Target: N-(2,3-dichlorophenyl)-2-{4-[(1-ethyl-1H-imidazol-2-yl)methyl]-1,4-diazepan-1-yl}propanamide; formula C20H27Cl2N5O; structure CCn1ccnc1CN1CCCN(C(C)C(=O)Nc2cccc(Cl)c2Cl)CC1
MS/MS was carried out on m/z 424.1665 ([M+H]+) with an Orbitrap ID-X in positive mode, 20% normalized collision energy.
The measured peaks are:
109.0758;864
112.0994;40
139.1230;29
235.1918;174
254.0133;40
328.0979;368
424.1662;1000
